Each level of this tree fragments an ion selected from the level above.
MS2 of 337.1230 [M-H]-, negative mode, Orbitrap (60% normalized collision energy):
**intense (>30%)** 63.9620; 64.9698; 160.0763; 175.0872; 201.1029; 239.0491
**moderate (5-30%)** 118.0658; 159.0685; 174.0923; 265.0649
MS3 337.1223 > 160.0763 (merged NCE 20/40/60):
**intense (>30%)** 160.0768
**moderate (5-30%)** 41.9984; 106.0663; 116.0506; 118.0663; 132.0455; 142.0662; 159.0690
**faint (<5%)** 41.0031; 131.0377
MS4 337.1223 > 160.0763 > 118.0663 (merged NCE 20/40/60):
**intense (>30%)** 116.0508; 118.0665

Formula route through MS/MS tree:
C16H21N2O4S- -(C6H11NO3S)-> C10H10NO- -(C2H2O)-> C8H8N-
Formula: C16H22N2O4S
Smiles: O=C1CCCc2cc(S(=O)(=O)NC3CCC(O)CC3)ccc2N1
